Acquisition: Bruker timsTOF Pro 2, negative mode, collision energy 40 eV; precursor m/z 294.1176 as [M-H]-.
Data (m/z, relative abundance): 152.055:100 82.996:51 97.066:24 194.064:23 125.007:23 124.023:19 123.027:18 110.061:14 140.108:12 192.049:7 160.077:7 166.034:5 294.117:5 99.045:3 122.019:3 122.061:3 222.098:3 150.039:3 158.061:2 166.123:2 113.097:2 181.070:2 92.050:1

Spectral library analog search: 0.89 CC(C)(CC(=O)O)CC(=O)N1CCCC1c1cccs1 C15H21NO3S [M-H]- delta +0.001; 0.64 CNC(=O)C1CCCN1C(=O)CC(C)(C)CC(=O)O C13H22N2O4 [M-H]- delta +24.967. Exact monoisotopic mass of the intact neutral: 295.1242. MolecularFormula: C15H21NO3S. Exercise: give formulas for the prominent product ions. 194.064 C10H12NOS-; 152.055 C8H10NS-; 124.023 C6H6NS-; 97.066 C6H9O-; 82.996 C4H3S-. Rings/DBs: 6. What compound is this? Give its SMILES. CC(C)(CC(=O)O)CC(=O)N1CCCC1c1ccsc1.
